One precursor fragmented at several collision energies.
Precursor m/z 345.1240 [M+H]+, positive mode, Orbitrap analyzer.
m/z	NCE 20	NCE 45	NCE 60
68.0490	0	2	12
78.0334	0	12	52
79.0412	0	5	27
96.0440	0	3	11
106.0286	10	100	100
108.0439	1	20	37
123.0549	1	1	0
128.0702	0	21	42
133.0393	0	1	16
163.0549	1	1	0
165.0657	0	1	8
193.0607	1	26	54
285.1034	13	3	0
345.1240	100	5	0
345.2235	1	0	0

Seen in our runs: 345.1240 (C18H18FN2O4+) tops the low-energy scan, 106.0286 (C6H4NO+) tops the high-energy scan.
1. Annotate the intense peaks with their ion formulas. 285.1034 C16H14FN2O2+, 193.0607 C9H9N2O3+, 133.0393 C7H5N2O+, 128.0702 C6H10NO2+, 108.0439 C6H6NO+, 106.0286 C6H4NO+, 96.0440 C5H6NO+, 79.0412 C5H5N+
2. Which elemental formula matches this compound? C18H17FN2O4
3. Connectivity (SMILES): COC(=O)C1CC(Oc2ccccc2F)CN1C(=O)c1cccnc1
